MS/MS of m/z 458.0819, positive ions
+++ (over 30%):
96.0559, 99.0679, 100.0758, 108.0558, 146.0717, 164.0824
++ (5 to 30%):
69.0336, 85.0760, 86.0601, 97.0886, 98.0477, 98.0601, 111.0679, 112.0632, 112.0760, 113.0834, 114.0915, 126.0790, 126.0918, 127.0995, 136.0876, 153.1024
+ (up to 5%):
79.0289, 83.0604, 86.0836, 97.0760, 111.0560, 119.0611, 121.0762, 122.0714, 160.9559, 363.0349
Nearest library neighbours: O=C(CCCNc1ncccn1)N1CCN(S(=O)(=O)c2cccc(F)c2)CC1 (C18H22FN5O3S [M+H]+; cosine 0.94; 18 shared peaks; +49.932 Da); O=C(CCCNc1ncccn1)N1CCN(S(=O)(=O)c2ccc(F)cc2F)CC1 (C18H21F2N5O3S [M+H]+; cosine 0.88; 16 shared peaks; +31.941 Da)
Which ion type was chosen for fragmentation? [M+H]+
Formulas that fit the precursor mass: C18H21Cl2N5O3S (+0.9 ppm), C15H22F6NO2PS2 (+2.7 ppm), C14H21FN3O9PS (+5.7 ppm); 340 CHNOPSFCl formulas within 10 ppm
Anyone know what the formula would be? C18H21Cl2N5O3S
To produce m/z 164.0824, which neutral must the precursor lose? C10H12Cl2N2O2S
Functional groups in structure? amide; sulfonamide; benzene ring; piperazine; pyrimidine; aryl chloride
What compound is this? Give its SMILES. Clc1cccc(Cl)c1S(=O)(=O)N1CCN(C(=O)CCCNc2ncccn2)CC1
Which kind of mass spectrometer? Bruker timsTOF Pro 2
Which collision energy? 60 eV
Collision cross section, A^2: 192.5
